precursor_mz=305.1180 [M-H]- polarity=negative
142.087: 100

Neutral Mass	306.1249
Candidate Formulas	C12H22N2O5S (+1.1 ppm), C14H19N4O2P (+2.3 ppm), C11H23N4O2PS (-8.7 ppm); 42 CHNOPSFCl formulas within 10 ppm
Formula	C12H22N2O5S
Fragments	142.087 C7H12NO2-
Smiles	CC1CN(C(=O)NCC(C)S(C)(=O)=O)CCC1C(=O)O
Instrument	Bruker timsTOF Pro 2
Collision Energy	60 eV
Ccs	165.4
